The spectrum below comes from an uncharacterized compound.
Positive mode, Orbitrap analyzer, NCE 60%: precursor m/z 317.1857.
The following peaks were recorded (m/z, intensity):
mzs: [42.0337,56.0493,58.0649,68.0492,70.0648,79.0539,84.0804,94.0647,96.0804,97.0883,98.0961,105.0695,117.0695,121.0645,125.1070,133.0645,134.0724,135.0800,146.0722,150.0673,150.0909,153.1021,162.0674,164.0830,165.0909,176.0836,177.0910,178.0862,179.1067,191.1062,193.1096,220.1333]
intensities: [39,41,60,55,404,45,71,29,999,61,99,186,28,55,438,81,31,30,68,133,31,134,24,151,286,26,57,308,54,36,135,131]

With [M+H]+ as the ion type, we get M = 317.1857 - 1.0073 = 316.1784.
Got 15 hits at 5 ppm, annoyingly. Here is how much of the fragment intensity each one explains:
C18H24N2O3 -0.9 ppm, 100%
C13H25ClN6O +1.9 ppm, 96%
C12H25N6O2P +2.4 ppm, 100%
C11H24N8OS -3.0 ppm, 100%
C11H21FN8O2 +4.0 ppm, 100%
Candidate C18H24N2O3 preferred (-0.9 ppm, RDBE 8); candidates such as C12H25N6O2P achieve the same coverage only with more heteroatom kinds.
Annotated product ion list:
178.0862 C10H12NO2+, loss of C8H13NO
165.0909 C10H13O2+, loss of C8H12N2O
125.1070 C7H13N2+, loss of C11H12O3
96.0804 C6H10N+, loss of C12H15NO3
70.0648 C4H8N+, loss of C14H17NO3; pyrrolinium (proline/pyrrolidine immonium)
Annotation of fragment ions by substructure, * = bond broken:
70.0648 *CN(*)C1CC1
Pretty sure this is COc1cc2c(cc1OC)CN(C1CCN(C3CC3)C1=O)CC2 - formula checks out as C18H24N2O3.
